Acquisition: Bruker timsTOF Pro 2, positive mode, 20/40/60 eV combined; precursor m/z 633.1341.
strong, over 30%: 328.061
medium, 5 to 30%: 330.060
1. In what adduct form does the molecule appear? [2M+Na]+
2. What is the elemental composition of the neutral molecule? C15H15NO4S
3. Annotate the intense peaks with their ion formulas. 328.061 C15H15NNaO4S+
